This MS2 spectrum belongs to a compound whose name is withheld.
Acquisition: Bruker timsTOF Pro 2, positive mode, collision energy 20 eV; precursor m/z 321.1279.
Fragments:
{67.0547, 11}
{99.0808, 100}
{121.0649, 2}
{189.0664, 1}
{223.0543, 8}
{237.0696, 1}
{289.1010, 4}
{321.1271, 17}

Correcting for [M+H]+, the parent compound comes out at 321.1279 - 1.0073 = 320.1206 Da.
Formula: C16H20N2O3S, +3.6 ppm, RDBE 8 (one of 57 candidates at 10 ppm).
Fragment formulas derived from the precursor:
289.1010 C15H17N2O2S+, loss of methanol (CH4O)
223.0543 C10H11N2O2S+, loss of C6H10O
99.0808 C6H11O+, loss of C10H10N2O2S
67.0547 C5H7+, loss of C11H14N2O3S
Fragment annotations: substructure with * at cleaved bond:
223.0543 *Sc1nnc(Cc2ccccc2OC)o1
99.0808 *C1CCCC1OC
67.0547 *C1CCCC1*
These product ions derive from COc1ccccc1Cc1nnc(SC2CCCC2OC)o1, molecular formula C16H20N2O3S.
